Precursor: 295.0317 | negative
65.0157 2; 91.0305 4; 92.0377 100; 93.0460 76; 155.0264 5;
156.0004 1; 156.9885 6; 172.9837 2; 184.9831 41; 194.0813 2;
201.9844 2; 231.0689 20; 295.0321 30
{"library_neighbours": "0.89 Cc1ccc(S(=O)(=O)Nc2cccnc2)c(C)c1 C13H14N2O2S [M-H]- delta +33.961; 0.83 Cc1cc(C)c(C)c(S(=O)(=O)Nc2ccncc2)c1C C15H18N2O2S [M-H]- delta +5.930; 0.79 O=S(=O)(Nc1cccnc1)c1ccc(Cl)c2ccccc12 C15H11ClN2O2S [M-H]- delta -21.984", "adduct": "[M-H]-", "formula": "C13H13ClN2O2S", "fragments": "184.9831 C8H6ClOS-, 156.9885 C7H6ClS-, 93.0460 C5H5N2-, 92.0377 C5H4N2-, 91.0305 C5H3N2-", "groups": "sulfonamide; benzene ring; pyridine; aryl chloride", "smiles": "Cc1cc(S(=O)(=O)Nc2ccncc2)c(C)cc1Cl", "instrument": "Bruker timsTOF Pro 2", "collision_energy": "40 eV", "ccs": "163.4"}
